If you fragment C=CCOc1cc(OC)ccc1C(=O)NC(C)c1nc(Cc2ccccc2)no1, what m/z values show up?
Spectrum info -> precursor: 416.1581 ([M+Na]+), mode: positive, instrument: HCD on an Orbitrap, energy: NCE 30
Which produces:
- high (> 30 %): 134.032 [C4H5N3NaO+], 173.021 [C8H6NaO3+], 224.080 [C11H11N3NaO+], 225.087, 375.119 [C19H18N3NaO4+]
- mid (5–30 %): 91.054 [C7H7+], 252.074 [C12H11N3NaO2+]
